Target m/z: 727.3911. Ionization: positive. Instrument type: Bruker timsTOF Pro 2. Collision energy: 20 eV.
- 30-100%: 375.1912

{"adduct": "[2M+Na]+", "neutral_mass": "352.2012", "formula": "C19H24N6O", "precursor_ion": "C38H48N12NaO2+", "fragments": "375.1912 C19H24N6NaO+"}
